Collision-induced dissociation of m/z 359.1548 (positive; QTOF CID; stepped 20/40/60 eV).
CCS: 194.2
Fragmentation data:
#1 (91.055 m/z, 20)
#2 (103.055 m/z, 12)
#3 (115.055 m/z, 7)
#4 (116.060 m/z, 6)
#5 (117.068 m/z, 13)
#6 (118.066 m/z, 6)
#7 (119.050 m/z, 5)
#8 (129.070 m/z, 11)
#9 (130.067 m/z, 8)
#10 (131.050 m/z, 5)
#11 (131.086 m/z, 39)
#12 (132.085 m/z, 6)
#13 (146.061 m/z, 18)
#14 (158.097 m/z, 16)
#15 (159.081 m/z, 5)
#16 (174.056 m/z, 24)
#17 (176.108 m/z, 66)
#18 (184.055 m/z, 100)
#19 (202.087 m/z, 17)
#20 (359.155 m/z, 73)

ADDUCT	[M+H]+
NEUTRAL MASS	358.1463
DIAGNOSTIC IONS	91.055 = benzyl/tropylium
FORMULA	C18H22N4O2S
GROUPS	urea, benzene ring, pyrrolidine
SMILES	CCCCc1nnc(NC(=O)N2CCC3(C2)OCc2ccccc23)s1
NAME	N-(5-butyl-1,3,4-thiadiazol-2-yl)-3H-spiro[2-benzofuran-1,3'-pyrrolidine]-1'-carboxamide
